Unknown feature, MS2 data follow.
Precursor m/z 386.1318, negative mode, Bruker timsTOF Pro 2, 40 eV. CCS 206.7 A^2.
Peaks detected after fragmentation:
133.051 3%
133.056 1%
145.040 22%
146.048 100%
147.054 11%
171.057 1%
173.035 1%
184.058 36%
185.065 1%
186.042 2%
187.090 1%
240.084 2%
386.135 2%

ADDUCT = [M-H]-
FORMULA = C20H19F2N3O3
SMILES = O=C1Cc2cc(NC3CCCN(c4ccc(OC(F)F)cc4)C3=O)ccc2N1
